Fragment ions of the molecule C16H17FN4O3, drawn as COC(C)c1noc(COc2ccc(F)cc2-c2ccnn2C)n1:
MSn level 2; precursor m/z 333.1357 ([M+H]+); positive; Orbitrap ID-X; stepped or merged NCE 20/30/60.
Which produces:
205.077:999[C11H10FN2O+] 59.049:806[C3H7O+] 164.051:150 275.094:135[C13H12FN4O2+] 333.136:128[C16H18FN4O3+] 69.033:104 136.056:91 187.087:79[C11H11N2O+] 233.072:70[C12H10FN2O2+] 109.045:66[C7H6F+] 178.066:66 150.071:66 135.048:54 121.044:42 133.044:39 42.034:35
